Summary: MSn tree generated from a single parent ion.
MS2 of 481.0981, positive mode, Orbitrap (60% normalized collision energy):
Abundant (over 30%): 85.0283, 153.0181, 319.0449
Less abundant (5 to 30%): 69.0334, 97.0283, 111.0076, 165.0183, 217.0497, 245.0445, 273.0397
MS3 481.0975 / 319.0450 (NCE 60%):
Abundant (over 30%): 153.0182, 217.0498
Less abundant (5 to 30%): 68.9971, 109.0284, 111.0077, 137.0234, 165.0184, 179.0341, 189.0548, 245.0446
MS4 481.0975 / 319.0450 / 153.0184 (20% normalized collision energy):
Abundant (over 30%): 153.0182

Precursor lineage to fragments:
C21H21O13+, minus C6H10O5 gives C15H11O8+
Q: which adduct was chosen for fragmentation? [M+H]+
Neutral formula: C21H20O13
Give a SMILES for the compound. O=c1c(OC2OC(CO)C(O)C(O)C2O)c(-c2cc(O)c(O)c(O)c2)oc2cc(O)cc(O)c12
Q: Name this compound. myricetin-3-O-hexoside
